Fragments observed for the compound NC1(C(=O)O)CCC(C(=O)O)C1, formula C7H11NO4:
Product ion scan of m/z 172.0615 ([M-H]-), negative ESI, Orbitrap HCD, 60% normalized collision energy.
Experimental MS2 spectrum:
strong (>30%): 56.0501 [C3H6N-] 71.0134 [C3H3O2-] 86.0243 [C3H4NO2-] 128.0713 [C6H10NO2-]
medium (5-30%): 59.0134 [C2H3O2-]
